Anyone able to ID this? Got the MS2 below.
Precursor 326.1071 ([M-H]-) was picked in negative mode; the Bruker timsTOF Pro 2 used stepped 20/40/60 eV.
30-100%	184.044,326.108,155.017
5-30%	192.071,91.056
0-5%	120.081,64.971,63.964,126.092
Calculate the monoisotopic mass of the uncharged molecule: 327.1140
Precursor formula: C15H20NO5S-
Annotate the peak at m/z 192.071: C7H14NO3S-
Single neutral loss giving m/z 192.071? C8H6O2
Chemical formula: C15H21NO5S
How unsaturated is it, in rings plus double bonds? 6
Functional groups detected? carboxylic acid, alcohol, sulfonamide, benzene ring
Compound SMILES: Cc1c(C(=O)O)cccc1S(=O)(=O)N(C)C1CCC(O)CC1
